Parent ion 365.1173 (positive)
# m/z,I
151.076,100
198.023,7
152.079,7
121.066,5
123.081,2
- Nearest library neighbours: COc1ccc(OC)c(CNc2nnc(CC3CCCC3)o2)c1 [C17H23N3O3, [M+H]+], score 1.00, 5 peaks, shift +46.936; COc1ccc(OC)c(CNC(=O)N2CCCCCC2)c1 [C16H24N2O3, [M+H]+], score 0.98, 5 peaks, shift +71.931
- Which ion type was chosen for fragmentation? [M+H]+
- Neutral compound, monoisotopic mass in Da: 364.1093
- Formula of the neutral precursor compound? C17H20N2O5S
- formula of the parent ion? C17H21N2O5S+
- Which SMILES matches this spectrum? COc1ccc(OC)c(CNC(=O)c2ccccc2NS(C)(=O)=O)c1
- MS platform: Bruker timsTOF Pro 2
- Energy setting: 20 eV
- Collision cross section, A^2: 179.3
